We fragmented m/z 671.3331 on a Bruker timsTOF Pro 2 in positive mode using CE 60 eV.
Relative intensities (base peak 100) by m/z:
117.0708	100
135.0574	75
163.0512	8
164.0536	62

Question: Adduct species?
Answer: [2M+H]+
Question: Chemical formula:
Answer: C20H21N3O2
Question: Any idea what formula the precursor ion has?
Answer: C40H43N6O4+
Question: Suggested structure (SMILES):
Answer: O=C(NCC(=O)N(C1CC1)C1CCc2ccccc21)c1ccccn1
